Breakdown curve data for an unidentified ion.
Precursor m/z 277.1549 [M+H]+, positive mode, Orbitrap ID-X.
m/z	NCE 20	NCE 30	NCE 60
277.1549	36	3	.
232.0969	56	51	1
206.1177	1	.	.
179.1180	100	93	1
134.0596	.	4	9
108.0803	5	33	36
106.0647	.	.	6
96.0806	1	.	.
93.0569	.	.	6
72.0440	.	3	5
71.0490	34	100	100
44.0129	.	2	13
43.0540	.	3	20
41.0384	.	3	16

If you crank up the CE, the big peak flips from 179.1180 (C10H15N2O+) to 71.0490 (C4H7O+).
1. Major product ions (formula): 232.0969 C13H14NO3+, 179.1180 C10H15N2O+, 108.0803 C7H10N+, 71.0490 C4H7O+, 44.0129 CH2NO+, 43.0540 C3H7+, 41.0384 C3H5+
2. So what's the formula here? C15H20N2O3
3. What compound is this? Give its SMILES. CCNC(=O)c1ccc(C)c(NC(=O)C2CCCO2)c1
